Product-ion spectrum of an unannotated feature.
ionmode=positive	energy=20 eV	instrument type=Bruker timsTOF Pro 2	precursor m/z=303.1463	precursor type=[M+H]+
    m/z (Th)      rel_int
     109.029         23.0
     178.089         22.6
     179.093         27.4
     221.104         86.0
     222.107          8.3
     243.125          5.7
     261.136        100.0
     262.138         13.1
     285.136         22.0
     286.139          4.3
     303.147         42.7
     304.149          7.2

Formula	C15H18N4O3
Smiles	CC(=O)Nc1ccn(C2CCN(C(=O)c3occc3C)C2)n1
